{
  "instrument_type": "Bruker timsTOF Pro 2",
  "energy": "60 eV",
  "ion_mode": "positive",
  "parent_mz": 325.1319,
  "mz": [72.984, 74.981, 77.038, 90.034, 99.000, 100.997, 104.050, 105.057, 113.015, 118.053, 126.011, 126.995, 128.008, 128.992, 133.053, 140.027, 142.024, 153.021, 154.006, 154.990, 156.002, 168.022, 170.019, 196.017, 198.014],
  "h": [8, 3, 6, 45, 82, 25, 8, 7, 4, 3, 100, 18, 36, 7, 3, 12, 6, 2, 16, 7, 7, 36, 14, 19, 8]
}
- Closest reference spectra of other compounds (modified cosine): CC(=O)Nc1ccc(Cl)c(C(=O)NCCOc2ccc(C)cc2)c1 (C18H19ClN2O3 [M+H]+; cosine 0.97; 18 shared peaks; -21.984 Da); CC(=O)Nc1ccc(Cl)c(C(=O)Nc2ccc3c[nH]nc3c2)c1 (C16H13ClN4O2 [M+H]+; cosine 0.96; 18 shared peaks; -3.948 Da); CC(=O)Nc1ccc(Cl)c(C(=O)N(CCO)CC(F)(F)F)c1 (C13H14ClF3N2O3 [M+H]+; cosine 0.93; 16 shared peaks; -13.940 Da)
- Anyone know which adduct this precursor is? [M+H]+
- Which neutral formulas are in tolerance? C16H21ClN2O3 (+1.7 ppm), C12H22F2N4S2 (-2.4 ppm), C12H19F3N4OS (+4.5 ppm), C13H21FO8 (+8.0 ppm), C13H25ClN2O3S (-8.7 ppm); 49 CHNOPSFCl formulas within 10 ppm
- From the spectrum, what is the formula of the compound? C16H21ClN2O3
- Top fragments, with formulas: 168.022 C8H7ClNO+, 154.006 C7H5ClNO+, 140.027 C7H7ClN+, 126.011 C6H5ClN+, 105.057 C7H7N+, 104.050 C7H6N+, 90.034 C6H4N+, 77.038 C6H5+
- Is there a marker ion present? 77.038 = phenyl
- Annotated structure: COCCN(CC1CC1)C(=O)c1cc(NC(C)=O)ccc1Cl
